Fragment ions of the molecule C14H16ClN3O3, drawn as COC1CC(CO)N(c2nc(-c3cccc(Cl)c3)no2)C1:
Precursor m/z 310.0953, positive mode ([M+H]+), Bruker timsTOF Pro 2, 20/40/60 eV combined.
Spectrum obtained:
strong (>30%): 82.066 126.056 158.082 310.096
medium (5-30%): 80.050 100.040 111.000 179.001
